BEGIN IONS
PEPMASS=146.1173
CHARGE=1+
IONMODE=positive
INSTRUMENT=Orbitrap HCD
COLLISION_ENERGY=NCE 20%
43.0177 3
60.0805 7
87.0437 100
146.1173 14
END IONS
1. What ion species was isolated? [M]+
2. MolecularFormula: C7H16NO2+
3. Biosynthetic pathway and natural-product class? Fatty acids; Fatty esters
4. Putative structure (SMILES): CC(=O)OCC[N+](C)(C)C
5. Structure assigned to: acetylcholine
6. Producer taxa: Homo sapiens
